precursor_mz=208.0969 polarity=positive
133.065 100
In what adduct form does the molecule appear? [M+H]+
Anyone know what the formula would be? C11H13NO3
What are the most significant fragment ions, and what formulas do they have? 133.065 C9H9O+
Neutral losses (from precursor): C2H5NO2 (glycine) to 133.065
Which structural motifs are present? carboxylic acid; amide; benzene ring
Resolved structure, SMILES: Cc1cc(C)cc(C(=O)NCC(=O)O)c1
Molecule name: 3,5-dimethylbenzoic acid glycine
Which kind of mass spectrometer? Orbitrap ID-X
CE: 15% (normalized)
